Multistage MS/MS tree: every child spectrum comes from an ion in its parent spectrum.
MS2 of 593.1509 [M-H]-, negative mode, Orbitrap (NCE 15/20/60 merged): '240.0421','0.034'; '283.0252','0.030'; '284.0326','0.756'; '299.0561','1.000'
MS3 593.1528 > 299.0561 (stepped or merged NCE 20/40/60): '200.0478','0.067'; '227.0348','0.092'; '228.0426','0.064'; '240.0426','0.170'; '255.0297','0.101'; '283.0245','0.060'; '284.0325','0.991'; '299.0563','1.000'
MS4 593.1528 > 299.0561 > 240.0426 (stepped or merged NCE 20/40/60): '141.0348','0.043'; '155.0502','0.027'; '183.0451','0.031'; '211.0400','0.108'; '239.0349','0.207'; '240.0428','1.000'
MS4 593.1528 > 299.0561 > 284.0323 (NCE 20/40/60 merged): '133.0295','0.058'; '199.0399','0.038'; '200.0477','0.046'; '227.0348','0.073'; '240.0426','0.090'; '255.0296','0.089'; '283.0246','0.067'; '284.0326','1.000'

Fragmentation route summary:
C27H29O15- -(C11H18O9)-> C16H11O6- -(C2H3O2)-> C14H8O4-
C27H29O15- -(C11H18O9)-> C16H11O6- -(CH3)-> C15H8O6-
Question: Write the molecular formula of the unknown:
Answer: C27H30O15
Question: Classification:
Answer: Phenylpropanoids and polyketides > Isoflavonoids
Question: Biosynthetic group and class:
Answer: Shikimates and Phenylpropanoids; Isoflavonoids
Question: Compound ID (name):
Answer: Tectorigenin 7-O-xylosylglucoside
Question: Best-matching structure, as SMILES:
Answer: COc1c(OC2OC(COC3OCC(O)C(O)C3O)C(O)C(O)C2O)cc2occ(-c3ccc(O)cc3)c(=O)c2c1O
